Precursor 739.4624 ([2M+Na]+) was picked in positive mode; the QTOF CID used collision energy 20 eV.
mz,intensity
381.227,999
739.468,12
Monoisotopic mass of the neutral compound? 358.2369. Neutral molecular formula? C20H30N4O2. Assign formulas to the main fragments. 381.227 C20H30N4NaO2+.
